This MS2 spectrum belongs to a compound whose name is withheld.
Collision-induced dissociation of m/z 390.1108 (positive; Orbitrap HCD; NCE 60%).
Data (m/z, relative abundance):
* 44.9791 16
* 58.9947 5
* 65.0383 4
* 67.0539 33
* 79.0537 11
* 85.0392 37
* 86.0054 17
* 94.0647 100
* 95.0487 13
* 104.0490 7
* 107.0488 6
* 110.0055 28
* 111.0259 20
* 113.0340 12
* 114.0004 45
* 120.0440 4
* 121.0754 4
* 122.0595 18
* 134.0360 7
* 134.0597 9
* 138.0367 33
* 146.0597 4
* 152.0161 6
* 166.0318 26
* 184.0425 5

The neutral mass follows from [M+H]+ as 390.1108 - 1.0073 = 389.1035 Da.
Q: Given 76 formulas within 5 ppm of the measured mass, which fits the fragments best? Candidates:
C12H20N7O4PS 0.0 ppm, 100%
C13H20ClN7O3S -0.4 ppm, 100%
C11H16FN9O4S +1.3 ppm, 100%
C18H19N3O5S -2.6 ppm, 100%
Coverage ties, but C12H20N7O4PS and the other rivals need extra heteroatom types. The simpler C18H19N3O5S is right (-2.6 ppm; RDBE 11).
Given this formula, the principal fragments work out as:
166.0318 C8H8NOS+, loss of C10H12N2O4
138.0367 C7H8NS+, loss of C11H12N2O5
122.0595 C7H8NO+, loss of C11H12N2O4S
114.0004 C4H4NOS+, loss of C14H16N2O4
111.0259 C6H7S+, loss of C12H13N3O5
94.0647 C6H8N+, loss of C12H12N2O5S
86.0054 C3H4NS+, loss of C15H16N2O5
85.0392 C3H5N2O+, loss of C15H15NO4S
67.0539 C5H7+, loss of C13H13N3O5S
Which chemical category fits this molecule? Beta lactams
Our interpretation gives Cefprozil (C18H19N3O5S): CC=CC1=C(C(=O)O)N2C(=O)C(NC(=O)C(N)c3ccc(O)cc3)C2SC1
